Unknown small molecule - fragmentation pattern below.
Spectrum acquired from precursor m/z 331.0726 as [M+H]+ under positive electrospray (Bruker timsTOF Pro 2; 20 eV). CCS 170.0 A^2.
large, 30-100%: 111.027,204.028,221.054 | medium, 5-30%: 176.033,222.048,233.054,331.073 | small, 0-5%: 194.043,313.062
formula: C14H13F3N2O2S
groups: amide; pyridine; thiophene; trifluoromethyl
smiles: O=C(NCCc1cccs1)c1cccc(OCC(F)(F)F)n1
